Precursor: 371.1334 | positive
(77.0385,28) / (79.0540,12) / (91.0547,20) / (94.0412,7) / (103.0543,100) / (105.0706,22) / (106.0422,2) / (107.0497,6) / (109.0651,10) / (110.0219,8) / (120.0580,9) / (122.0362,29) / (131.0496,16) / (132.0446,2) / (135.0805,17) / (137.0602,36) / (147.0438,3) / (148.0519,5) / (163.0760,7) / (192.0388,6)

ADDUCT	[M+H]+
FORMULA	C16H17F3N4O3
FRAGMENTS	137.0602 C8H9O2+; 135.0805 C9H11O+; 131.0496 C9H7O+; 109.0651 C7H9O+; 103.0543 C8H7+; 91.0547 C7H7+; 79.0540 C6H7+; 77.0385 C6H5+
SMILES	COc1cccc2c1OCC(NC(=O)Nc1cnn(CC(F)(F)F)c1)C2
INSTRUMENT	Bruker timsTOF Pro 2
COLLISION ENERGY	60 eV
CCS	203.6
